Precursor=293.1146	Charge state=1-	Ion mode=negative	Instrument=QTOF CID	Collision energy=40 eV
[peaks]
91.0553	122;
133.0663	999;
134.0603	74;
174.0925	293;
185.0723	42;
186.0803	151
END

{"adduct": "[M-H]-", "neutral_mass": "294.1216", "formula": "C14H18N2O5", "fragments": "186.0803 C11H10N2O-, 174.0925 C11H12NO-, 91.0553 C7H7-", "smiles": "COCC(C)(NC(=O)c1ccc(C)c(C(=O)O)c1)C(N)=O"}
